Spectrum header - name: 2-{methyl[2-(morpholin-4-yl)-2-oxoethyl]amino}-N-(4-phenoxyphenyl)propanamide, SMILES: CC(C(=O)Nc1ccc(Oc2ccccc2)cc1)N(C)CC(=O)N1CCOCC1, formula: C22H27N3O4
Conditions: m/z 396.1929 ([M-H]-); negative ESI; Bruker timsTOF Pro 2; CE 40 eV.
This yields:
+++ [>30%]: m/z 184.0769
++ [5-30%]: m/z 107.0383	238.0868
Collision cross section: 204.6
